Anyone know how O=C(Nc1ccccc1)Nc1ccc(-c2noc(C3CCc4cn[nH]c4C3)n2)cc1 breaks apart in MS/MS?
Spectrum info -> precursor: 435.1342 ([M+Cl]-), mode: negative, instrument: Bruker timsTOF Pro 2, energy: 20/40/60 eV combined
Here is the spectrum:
119.061 ... 100 C7H7N2-; 131.045 ... 3; 132.053 ... 6; 132.057 ... 12 C7H6N3-; 147.058 ... 6; 280.118 ... 40 C15H14N5O-; 280.127 ... 17; 399.159 ... 9 C22H19N6O2-
CCS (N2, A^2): 289.9
